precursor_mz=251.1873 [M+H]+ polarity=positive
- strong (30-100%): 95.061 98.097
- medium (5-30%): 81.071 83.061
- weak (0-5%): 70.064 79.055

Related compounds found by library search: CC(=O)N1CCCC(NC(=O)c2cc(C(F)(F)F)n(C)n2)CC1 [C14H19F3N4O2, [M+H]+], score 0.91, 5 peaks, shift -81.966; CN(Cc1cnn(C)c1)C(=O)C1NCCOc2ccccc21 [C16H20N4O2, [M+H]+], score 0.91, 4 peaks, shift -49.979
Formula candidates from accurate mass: C13H22N4O (+2.6 ppm), C11H27N2O2P (-4.0 ppm), C12H27ClN2O (-4.7 ppm); 5 CHNOPSFCl formulas within 10 ppm
Candidate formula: C13H22N4O
Elemental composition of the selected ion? C13H23N4O+
Note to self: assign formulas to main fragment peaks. 98.097 C6H12N+; 95.061 C5H7N2+; 83.061 C4H7N2+; 81.071 C6H9+; 79.055 C6H7+
Which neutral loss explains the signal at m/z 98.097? C7H11N3O
Connectivity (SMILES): CN(Cc1nccn1C)C(=O)C1CCCCCN1
Instrument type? Bruker timsTOF Pro 2
Collision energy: 60 eV
CCS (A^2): 157.0
